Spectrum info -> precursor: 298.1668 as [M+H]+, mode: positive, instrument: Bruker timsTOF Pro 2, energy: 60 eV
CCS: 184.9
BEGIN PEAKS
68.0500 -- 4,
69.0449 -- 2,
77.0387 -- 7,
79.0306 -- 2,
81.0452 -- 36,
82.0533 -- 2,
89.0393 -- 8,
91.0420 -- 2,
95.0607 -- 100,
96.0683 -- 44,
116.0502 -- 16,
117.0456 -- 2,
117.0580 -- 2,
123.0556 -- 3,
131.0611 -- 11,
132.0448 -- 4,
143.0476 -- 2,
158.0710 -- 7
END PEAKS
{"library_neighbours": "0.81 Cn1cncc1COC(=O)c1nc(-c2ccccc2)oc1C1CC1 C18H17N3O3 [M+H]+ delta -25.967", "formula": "C16H19N5O", "groups": "tertiary amine; benzene ring; imidazole", "smiles": "Cc1nccn1Cc1nc(-c2ccc(CN(C)C)cc2)no1"}
